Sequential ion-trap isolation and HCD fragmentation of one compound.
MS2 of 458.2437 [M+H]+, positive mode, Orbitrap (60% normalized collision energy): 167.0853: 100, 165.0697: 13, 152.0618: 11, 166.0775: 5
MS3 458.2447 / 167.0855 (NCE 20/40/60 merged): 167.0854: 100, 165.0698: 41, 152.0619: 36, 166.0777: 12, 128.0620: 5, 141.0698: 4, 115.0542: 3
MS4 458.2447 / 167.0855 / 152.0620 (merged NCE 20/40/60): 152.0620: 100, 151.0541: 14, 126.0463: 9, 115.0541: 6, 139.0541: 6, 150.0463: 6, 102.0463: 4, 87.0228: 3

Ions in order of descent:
C28H32N3O3+, minus C15H21N3O3 gives C13H11+, minus CH3 gives C12H8+
Formula: C28H31N3O3
Smiles: c1ccccc1CC(NC(=O)N1CCN(C(c2ccccc2)c2ccccc2)CC1)C(=O)OC
